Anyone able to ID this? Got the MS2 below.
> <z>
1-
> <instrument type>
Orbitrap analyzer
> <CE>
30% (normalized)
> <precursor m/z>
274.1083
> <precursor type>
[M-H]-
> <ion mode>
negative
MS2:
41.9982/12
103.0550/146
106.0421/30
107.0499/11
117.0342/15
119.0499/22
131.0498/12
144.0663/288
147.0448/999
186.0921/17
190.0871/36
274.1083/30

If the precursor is [M-H]-, then M = 274.1083 + 1.0073 = 275.1156 Da.
Filtering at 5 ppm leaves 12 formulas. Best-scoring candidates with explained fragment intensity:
C15H17NO4 -0.7 ppm, 100%
C9H18N5O3P +3.1 ppm, 100%
C8H14FN7O3 +4.9 ppm, 100%
Candidate C15H17NO4 preferred (-0.7 ppm, RDBE 8); candidates such as C9H18N5O3P achieve the same coverage only with more heteroatom kinds.
Major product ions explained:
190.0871 C11H12NO2-, loss of C4H4O2
144.0663 C6H10NO3-, loss of C9H6O
103.0550 C8H7-, loss of C7H9NO4
Explained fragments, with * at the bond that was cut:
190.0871 *OCCN(*)C(=O)C1Cc2ccccc21
144.0663 *N1CCOC(CC(=O)O)C1
103.0550 *C1Cc2ccccc21
Pretty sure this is O=C(O)CC1CN(C(=O)C2Cc3ccccc32)CCO1 - formula checks out as C15H17NO4.
